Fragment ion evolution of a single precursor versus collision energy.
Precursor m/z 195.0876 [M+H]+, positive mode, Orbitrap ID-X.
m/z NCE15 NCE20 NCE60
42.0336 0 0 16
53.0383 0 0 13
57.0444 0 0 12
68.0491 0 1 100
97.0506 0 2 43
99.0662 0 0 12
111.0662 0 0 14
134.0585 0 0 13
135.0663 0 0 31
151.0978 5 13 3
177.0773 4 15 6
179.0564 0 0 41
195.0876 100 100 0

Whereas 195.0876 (C8H11N4O2+) is the most intense fragment under gentle conditions, 68.0491 (C4H6N+) prevails under harsh ones.
1. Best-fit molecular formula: C8H10N4O2
2. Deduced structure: CC1=C(C(=O)O)Cn2ncnc2N1C
